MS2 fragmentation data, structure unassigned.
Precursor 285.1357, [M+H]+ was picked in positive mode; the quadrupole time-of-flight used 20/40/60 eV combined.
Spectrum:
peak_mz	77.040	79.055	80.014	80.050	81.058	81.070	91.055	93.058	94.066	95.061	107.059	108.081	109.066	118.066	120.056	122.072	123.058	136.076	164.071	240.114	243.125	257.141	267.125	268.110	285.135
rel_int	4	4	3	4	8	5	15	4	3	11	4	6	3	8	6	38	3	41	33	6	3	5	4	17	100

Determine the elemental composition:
C15H16N4O2
Best-matching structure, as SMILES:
Cn1ccc(-c2noc(-c3noc4c3CCCCC4)n2)c1
